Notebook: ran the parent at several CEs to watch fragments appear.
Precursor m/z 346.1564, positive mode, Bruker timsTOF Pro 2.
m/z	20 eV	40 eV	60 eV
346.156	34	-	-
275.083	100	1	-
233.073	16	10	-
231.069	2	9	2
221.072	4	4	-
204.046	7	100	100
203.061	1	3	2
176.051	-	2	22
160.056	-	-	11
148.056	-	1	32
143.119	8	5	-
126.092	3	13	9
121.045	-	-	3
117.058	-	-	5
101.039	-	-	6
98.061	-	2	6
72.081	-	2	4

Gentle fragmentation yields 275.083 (C14H12FN2O3+) as the main ion, while stronger fragmentation makes 204.046 (C11H7FNO2+) the main ion.
Q: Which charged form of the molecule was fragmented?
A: [M+H]+
Q: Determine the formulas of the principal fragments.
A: 275.083 C14H12FN2O3+; 233.073 C12H10FN2O2+; 204.046 C11H7FNO2+; 176.051 C10H7FNO+; 160.056 C10H7FN+; 148.056 C9H7FN+; 126.092 C7H12NO+
Q: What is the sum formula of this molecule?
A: C18H20FN3O3
Q: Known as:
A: 6-fluoro-8-methyl-4-oxo-N-[3-oxo-3-(pyrrolidin-1-yl)propyl]-1,4-dihydroquinoline-3-carboxamide
Q: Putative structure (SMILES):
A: Cc1cc(F)cc2c(=O)c(C(=O)NCCC(=O)N3CCCC3)c[nH]c12
